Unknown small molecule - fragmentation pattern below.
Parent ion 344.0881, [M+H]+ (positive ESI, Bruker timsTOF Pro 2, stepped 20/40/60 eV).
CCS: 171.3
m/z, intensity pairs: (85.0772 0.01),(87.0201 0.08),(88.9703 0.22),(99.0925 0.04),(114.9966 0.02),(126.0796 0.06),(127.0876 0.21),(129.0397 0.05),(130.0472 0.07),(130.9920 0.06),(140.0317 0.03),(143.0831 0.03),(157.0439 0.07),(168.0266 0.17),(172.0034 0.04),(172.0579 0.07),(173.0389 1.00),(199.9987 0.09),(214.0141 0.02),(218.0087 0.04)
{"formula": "C14H15F2N3O3S", "groups": "amide, benzene ring, aryl fluoride", "smiles": "c1(F)ccc(NC(=O)CS(=O)Cc2nc(C(C)C)no2)cc1F"}
